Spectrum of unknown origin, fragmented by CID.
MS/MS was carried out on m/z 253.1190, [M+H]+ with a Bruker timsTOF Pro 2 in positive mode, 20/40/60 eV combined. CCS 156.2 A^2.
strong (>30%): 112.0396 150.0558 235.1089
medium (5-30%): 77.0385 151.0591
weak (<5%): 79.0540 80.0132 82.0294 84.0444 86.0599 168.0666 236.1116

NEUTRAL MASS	252.1110
FORMULA	C12H16N2O4
SMILES	O=C(O)CCCNC(=O)c1noc2c1CCCC2
